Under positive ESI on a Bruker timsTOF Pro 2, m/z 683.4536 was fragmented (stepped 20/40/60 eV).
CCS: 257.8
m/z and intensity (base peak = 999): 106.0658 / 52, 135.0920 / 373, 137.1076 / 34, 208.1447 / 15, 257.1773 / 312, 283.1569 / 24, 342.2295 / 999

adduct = [2M+H]+
formula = C19H27N5O
name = 1-(4-{[(1-methyl-4,5,6,7-tetrahydro-1H-indazol-4-yl)amino]methyl}phenyl)-3-(propan-2-yl)urea
smiles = CC(C)NC(=O)Nc1ccc(CNC2CCCc3c2cnn3C)cc1
